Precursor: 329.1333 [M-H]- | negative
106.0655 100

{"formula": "C18H22N2O2S", "rdbe": "9", "groups": "urea, benzene ring, thiophene", "smiles": "Cc1ccccc1NC(=O)NCC1(c2cccs2)CCOCC1", "instrument": "Orbitrap ID-X", "collision_energy": "NCE 30"}
